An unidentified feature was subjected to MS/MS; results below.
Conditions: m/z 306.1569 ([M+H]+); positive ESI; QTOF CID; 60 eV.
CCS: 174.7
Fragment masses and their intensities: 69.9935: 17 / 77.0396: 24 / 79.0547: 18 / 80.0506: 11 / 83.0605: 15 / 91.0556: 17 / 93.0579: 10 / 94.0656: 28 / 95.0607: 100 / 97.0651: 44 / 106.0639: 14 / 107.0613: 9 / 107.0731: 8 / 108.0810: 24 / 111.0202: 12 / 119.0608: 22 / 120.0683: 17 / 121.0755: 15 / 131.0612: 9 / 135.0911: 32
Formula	C14H19N5O3
Smiles	Cc1nonc1C(=O)NCC1CCCOC1c1cnn(C)c1
